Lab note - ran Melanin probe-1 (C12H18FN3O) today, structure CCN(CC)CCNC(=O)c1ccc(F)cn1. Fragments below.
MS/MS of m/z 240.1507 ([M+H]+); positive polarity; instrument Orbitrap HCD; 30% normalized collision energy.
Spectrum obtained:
74.0963:4[C4H12N+] 100.1121:2[C6H14N+] 123.0354:3[C6H4FN2+] 142.0301:12 167.0618:100[C8H8FN2O+] 240.1516:3[C12H19FN3O+]
